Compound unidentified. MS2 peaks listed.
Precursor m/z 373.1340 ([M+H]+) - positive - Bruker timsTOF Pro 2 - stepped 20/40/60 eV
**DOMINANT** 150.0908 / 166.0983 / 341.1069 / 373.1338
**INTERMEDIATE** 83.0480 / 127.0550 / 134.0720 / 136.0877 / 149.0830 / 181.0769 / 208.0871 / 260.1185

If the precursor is [M+H]+, then M = 373.1340 - 1.0073 = 372.1267 Da.
Elemental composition C18H20N4O3S (+3.0 ppm, RDBE 11), picked from 113 formulas within 10 ppm.
Interpretation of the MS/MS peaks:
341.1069 C17H17N4O2S+, loss of methanol (CH4O)
166.0983 C8H12N3O+, loss of C10H9NO2S
149.0830 C7H9N4+, loss of C11H12O3S
136.0877 C7H10N3+, loss of C11H11NO3S
134.0720 C7H8N3+, loss of C11H13NO3S
127.0550 C10H7+, loss of C8H14N4O3S
Fragment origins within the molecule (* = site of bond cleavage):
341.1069 *Cc1nc2n(n1)CCCC2NS(=O)(=O)c1ccc2ccccc2c1
166.0983 *C1CCCn2nc(COC)nc21
149.0830 *Cc1nc2n(n1)CCCC2N*
136.0877 *Cc1nc2n(n1)CCCC2*
Taken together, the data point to COCc1nc2n(n1)CCCC2NS(=O)(=O)c1ccc2ccccc2c1 (C18H20N4O3S).
